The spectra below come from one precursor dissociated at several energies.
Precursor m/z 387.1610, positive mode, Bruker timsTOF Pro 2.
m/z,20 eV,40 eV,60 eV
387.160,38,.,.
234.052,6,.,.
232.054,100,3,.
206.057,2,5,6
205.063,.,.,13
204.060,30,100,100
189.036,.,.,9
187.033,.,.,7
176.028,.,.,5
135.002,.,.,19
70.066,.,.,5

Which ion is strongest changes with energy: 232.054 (C11H10N3OS+) at the low end, 204.060 (C10H10N3S+) at the high end.
{"adduct": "[M+H]+", "formula": "C18H22N6O2S", "smiles": "c1cc2c(N3CCCC3C(=O)NCCc3nc(C(C)C)no3)ncnc2s1", "name": "N-{2-[3-(propan-2-yl)-1,2,4-oxadiazol-5-yl]ethyl}-1-{thieno[2,3-d]pyrimidin-4-yl}pyrrolidine-2-carboxamide"}
